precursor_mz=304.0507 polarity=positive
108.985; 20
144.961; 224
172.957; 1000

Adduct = [M+H]+
Neutral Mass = 303.0429
Formula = C13H15Cl2NO3
Rdbe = 6
Groups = amide; alcohol; methoxy; benzene ring; pyrrolidine; aryl chloride
Smiles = COC1CC(CO)N(C(=O)c2cc(Cl)ccc2Cl)C1
Instrument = Bruker timsTOF Pro 2
Collision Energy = 40 eV
Ccs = 162.2
